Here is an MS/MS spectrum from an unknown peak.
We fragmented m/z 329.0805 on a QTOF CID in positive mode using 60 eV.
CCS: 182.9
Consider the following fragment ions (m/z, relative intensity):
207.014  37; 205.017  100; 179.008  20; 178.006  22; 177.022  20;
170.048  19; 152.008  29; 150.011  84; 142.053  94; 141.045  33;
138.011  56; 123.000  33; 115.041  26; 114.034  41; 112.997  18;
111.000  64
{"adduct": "[M+H]+", "formula": "C16H13ClN4O2", "smiles": "COc1ncccc1NC(=O)c1cnn(-c2ccccc2Cl)c1", "name": "1-(2-chlorophenyl)-N-(2-methoxypyridin-3-yl)-1H-pyrazole-4-carboxamide"}
